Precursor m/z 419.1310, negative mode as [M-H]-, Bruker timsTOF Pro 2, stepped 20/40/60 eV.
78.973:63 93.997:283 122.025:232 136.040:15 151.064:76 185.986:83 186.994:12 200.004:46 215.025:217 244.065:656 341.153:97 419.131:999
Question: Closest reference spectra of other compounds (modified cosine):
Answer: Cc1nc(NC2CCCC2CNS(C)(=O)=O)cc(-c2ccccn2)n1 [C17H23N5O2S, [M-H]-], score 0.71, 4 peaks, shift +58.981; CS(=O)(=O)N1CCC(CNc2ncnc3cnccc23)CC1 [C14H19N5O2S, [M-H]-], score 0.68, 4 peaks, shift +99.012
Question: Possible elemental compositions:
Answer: C17H28N2O6S2 (-1.4 ppm), C18H29O7PS (+2.7 ppm), C24H22FN2O2P (-4.8 ppm), C18H21F5N4S (-5.8 ppm), C15H31Cl2FN4S2 (+7.5 ppm); 203 CHNOPSFCl formulas within 10 ppm
Question: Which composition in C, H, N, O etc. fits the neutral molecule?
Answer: C17H28N2O6S2
Question: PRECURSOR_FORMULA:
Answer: C17H27N2O6S2-
Question: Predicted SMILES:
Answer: CCOc1ccc(S(=O)(=O)NC2CCCCC2NS(C)(=O)=O)cc1OCC
Question: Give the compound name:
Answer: 3,4-diethoxy-N-(2-methanesulfonamidocyclohexyl)benzene-1-sulfonamide
